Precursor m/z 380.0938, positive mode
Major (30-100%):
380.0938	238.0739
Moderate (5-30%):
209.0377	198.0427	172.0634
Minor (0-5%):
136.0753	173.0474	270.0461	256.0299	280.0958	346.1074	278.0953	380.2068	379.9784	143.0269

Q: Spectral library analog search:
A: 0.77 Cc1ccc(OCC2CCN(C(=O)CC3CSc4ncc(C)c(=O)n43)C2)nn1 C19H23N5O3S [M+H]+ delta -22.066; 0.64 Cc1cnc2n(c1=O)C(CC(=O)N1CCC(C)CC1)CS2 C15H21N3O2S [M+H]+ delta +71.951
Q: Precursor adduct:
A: [M+H]+
Q: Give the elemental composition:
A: C16H18ClN5O2S
Q: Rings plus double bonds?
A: 10
Q: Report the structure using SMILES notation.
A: Cc1cnc2n(c1=O)C(CC(=O)N1CC(Cn3cc(Cl)cn3)C1)CS2
Q: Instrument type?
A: Orbitrap ID-X
Q: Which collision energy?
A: 20% (normalized)
